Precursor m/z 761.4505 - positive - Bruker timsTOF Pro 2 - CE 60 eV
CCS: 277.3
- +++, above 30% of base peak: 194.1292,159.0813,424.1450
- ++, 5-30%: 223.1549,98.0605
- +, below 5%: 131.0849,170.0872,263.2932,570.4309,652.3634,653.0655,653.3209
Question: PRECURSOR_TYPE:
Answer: [2M+H]+
Question: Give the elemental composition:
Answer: C22H28N4O2
Question: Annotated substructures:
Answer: lactam; secondary amine; benzene ring; furan; pyrazole
Question: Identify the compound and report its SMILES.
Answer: CCc1oc2ccccc2c1CNCC1CC(=O)N(C)C1c1cnn(C)c1C
